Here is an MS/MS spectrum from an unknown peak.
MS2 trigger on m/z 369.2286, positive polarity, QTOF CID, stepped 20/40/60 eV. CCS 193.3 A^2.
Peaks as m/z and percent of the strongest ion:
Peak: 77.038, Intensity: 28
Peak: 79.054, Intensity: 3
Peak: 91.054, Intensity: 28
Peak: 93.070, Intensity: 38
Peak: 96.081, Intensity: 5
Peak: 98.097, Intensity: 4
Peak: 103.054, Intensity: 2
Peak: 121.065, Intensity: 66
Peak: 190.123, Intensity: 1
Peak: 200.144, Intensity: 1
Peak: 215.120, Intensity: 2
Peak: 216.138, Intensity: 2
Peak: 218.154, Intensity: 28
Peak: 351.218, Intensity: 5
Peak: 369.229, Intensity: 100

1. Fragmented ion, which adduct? [M+H]+
2. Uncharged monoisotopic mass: 368.2212
3. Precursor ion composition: C21H29N4O2+
4. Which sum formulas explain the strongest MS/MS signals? 351.218 C21H27N4O+; 218.154 C14H20NO+; 121.065 C8H9O+; 98.097 C6H12N+; 96.081 C6H10N+; 93.070 C7H9+; 91.054 C7H7+; 77.038 C6H5+
5. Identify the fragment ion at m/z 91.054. C7H7+
6. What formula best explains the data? C21H28N4O2
7. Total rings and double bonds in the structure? 10
8. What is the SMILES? c1ncncc1CN(C(C)=O)C1CCCN(Cc2ccc(CO)cc2)CC1
